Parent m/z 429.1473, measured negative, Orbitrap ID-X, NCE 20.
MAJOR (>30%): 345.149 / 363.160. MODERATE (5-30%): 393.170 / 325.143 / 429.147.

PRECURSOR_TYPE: [M+Cl]-
Candidate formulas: C20H22F4N4 (-0.4 ppm), C19H29F3O3S (-2.7 ppm), C21H27FO6 (-3.2 ppm), C13H28ClN8O2P (+4.5 ppm); 50 CHNOPSFCl formulas within 5 ppm
Formula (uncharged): C21H27FO6
Losses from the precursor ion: ClH (hydrogen chloride) to 393.170
Compound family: Hydroxysteroids
Candidate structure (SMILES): CC12C=CC(=O)C=C1CCC1C3CC(O)C(O)(C(=O)CO)C3(C)CC(O)C12F
Name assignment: triamcinolone
